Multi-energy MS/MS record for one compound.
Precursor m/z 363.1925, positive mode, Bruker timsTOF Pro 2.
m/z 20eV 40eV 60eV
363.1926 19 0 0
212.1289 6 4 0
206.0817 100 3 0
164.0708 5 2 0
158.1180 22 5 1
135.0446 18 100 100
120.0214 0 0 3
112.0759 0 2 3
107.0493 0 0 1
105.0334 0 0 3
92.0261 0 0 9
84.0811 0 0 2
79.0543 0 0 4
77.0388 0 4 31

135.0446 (C8H7O2+) becomes the base peak at high energy, while 206.0817 (C11H12NO3+) holds that role at low energy.
Adduct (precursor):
[M+H]+
Annotated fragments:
206.0817 C11H12NO3+; 158.1180 C8H16NO2+; 135.0446 C8H7O2+; 77.0388 C6H5+
Based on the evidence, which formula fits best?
C19H26N2O5
Resolved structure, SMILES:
O=C(NCCC(=O)N1CCC(C(=O)OCC)CC1)c1ccccc1OC
